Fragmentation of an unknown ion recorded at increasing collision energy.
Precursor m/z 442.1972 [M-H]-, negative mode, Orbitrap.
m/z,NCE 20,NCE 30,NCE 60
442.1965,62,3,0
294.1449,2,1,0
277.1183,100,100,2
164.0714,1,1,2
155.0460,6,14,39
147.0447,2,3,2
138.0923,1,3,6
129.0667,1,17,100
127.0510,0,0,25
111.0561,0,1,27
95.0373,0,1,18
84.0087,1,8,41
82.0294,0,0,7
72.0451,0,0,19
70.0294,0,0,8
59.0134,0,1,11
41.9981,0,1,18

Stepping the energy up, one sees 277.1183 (C14H17N2O4-) lose its lead to 129.0667 (C5H9N2O2-).
What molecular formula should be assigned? C23H29N3O6
Q: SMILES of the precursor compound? Cc1cc(C(C(=O)N2CC(O)CC2C(=O)NC(CC(=O)O)c2ccccc2)C(C)C)on1
Record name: VHL Ligand 8
